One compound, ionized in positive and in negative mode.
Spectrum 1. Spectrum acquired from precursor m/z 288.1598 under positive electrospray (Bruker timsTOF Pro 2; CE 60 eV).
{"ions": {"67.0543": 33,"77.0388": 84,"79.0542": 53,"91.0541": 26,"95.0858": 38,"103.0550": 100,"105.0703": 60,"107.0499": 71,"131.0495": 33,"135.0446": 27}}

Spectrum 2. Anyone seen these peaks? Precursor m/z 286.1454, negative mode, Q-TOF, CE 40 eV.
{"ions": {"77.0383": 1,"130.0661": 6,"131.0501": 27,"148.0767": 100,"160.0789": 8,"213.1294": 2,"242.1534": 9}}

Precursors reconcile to 287.1525 from 288.1598 as [M+H]+; 287.1527 from 286.1454 as [M-H]-.
{"formula": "C17H21NO3", "fragments": "from the [M+H]+ precursor, 107.0499 C7H7O+; 105.0703 C8H9+; 103.0550 C8H7+; 79.0542 C6H7+; 77.0388 C6H5+", "smiles": "O=C(CCc1ccc(C(=O)O)cc1)NCC1CC=CCC1", "name": "4-(2-{[(cyclohex-3-en-1-yl)methyl]carbamoyl}ethyl)benzoic acid"}
